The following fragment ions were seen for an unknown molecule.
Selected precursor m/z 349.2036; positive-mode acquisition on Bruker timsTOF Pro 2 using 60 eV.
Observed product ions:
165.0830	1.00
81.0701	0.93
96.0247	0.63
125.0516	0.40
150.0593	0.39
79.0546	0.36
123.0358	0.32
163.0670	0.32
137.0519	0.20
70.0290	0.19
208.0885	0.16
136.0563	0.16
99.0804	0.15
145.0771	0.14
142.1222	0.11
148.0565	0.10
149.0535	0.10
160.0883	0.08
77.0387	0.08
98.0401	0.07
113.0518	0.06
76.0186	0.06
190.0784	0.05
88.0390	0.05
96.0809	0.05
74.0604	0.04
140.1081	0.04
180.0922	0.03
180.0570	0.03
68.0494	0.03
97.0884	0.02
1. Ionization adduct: [M+H]+
2. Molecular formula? C18H25FN4O2
3. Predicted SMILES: C1CCCC12CN(C(=O)NC1CCN(c3ncccc3F)C1)CCO2
